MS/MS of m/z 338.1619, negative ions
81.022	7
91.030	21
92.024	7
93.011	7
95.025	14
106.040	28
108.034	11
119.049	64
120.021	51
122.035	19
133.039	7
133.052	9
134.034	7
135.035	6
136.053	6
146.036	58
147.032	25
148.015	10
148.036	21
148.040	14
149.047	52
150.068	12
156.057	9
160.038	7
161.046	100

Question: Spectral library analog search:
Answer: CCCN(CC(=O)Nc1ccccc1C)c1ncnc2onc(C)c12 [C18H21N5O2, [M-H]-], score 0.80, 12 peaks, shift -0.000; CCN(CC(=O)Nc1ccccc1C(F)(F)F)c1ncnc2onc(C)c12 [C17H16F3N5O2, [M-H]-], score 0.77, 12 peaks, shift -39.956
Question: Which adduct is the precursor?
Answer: [M-H]-
Question: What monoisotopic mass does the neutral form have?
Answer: 339.1695
Question: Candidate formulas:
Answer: C18H21N5O2 (-1.0 ppm), C14H29NO6S (-7.0 ppm), C12H23F2N5O4 (-7.8 ppm); 30 CHNOPSFCl formulas within 10 ppm
Question: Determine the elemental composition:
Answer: C18H21N5O2
Question: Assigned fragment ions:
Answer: 161.046 C7H5N4O-, 149.047 C6H5N4O-, 147.032 C6H3N4O-, 146.036 C7H4N3O-, 122.035 C5H4N3O-, 120.021 C5H2N3O-, 119.049 C8H7O-, 106.040 C5H4N3-
Question: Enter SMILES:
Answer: c1(NC(=O)CN(CC)c2ncnc3onc(C)c23)c(C)cccc1C
Question: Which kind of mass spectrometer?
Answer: Bruker timsTOF Pro 2
Question: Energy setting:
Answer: 60 eV
Question: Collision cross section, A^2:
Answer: 191.4
